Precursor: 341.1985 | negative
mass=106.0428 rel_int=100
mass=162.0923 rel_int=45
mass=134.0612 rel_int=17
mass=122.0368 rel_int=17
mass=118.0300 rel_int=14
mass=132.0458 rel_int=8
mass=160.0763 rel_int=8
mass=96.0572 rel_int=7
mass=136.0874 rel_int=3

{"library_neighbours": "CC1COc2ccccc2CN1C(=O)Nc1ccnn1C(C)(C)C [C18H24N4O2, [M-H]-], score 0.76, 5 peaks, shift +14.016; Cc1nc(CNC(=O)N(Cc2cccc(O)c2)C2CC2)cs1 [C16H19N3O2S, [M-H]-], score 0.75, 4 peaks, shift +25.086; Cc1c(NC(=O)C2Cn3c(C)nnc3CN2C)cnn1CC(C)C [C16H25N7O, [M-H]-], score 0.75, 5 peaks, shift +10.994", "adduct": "[M-H]-", "candidate_formulas": "C11H28ClFN8O (-0.3 ppm), C19H26N4O2 (+0.6 ppm), C12H31FN6S2 (+6.5 ppm), C11H31ClN8S (-6.8 ppm); 32 CHNOPSFCl formulas within 10 ppm", "formula": "C19H26N4O2", "precursor_ion": "C19H25N4O2-", "smiles": "Cc1cc(NC(=O)N(Cc2cccc(O)c2)C2CC2)n(C(C)(C)C)n1", "name": "3-(1-tert-butyl-3-methyl-1H-pyrazol-5-yl)-1-cyclopropyl-1-[(3-hydroxyphenyl)methyl]urea", "instrument": "Bruker timsTOF Pro 2", "collision_energy": "40 eV", "ccs": "188.2"}
